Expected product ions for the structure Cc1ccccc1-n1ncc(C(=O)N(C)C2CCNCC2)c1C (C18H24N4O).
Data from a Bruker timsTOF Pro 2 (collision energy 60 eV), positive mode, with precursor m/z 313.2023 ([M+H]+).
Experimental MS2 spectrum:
199.0872;100
156.0691;33
155.0613;35
144.0816;33
132.0802;23
130.0660;51
103.0547;29
91.0550;44
